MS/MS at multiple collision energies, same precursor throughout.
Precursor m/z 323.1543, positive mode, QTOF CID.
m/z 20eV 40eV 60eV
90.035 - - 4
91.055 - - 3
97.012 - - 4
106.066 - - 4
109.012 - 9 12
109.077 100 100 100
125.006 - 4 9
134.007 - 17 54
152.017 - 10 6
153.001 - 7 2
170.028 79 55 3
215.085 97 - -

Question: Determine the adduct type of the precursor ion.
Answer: [M+H]+
Question: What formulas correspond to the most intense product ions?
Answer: 215.085 C9H15N2O2S+; 170.028 C7H8NO2S+; 134.007 C7H4NS+; 109.077 C6H9N2+; 109.012 C6H5S+
Question: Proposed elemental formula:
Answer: C15H22N4O2S
Question: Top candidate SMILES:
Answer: Cc1n[nH]c(C)c1CNCc1ccccc1S(=O)(=O)N(C)C
